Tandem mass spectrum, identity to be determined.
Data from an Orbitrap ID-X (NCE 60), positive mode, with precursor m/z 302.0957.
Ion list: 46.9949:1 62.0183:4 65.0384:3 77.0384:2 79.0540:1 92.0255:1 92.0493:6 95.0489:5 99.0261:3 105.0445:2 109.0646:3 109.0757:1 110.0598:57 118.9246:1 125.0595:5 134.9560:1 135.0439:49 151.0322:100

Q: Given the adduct [M+H]+, what is the neutral mass? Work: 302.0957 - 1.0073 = 301.0884 Da.
Got 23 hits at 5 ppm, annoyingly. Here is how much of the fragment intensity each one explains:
C15H15N3O2S -0.2 ppm, 99%
C14H17ClFNO3 +1.1 ppm, 94%
C7H17ClFN7OS -1.2 ppm, 95%
C13H17FNO4P +1.7 ppm, 94%
C12H16FN3O3S -4.0 ppm, 99%
Coverage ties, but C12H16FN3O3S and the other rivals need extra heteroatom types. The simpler C15H15N3O2S is right (-0.2 ppm; RDBE 10).
Product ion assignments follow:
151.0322 C7H7N2S+, loss of C8H9NO2
135.0439 C8H7O2+, loss of C7H9N3S; methylenedioxybenzyl or methoxybenzoyl
110.0598 C6H8NO+, loss of C9H8N2OS
95.0489 C6H7O+, loss of C9H9N3OS
92.0493 C6H6N+, loss of C9H10N2O2S
65.0384 C5H5+, loss of C10H11N3O2S
Give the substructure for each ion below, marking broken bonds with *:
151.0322 *C(=S)Nc1ncccc1C
135.0439 *C(=O)c1ccc(OC)cc1
95.0489 *Oc1ccc(*)cc1
92.0493 *c1ncccc1C
Compound: COc1ccc(C(=O)NC(=S)Nc2ncccc2C)cc1; Formula: C15H15N3O2S
